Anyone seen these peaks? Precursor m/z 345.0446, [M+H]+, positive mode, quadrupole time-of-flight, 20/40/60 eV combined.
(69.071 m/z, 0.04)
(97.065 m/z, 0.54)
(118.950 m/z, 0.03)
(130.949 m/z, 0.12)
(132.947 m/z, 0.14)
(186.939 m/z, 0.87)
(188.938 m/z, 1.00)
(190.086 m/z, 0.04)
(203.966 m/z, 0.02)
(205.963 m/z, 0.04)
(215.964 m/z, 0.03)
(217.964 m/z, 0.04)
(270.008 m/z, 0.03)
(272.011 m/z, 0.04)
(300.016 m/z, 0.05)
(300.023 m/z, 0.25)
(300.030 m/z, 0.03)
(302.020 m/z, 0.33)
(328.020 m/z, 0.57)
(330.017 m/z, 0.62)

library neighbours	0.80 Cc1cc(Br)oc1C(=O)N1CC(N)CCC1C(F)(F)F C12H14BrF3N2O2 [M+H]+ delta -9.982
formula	C13H17BrN2O4
neutral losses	H3N (ammonia) to 328.020, CH3NO (formamide (or NH3 + CO)) to 300.023
smiles	C1CC(CNC(=O)c2oc(Br)cc2C)(C(N)=O)CCO1
